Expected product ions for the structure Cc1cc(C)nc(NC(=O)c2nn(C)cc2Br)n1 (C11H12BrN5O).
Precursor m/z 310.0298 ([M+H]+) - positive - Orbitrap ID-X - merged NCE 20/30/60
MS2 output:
80.037 (6, C4H4N2+), 91.054 (16), 186.950 (88, C5H4BrN2O+), 204.961 (63), 310.030 (100, C11H13BrN5O+)
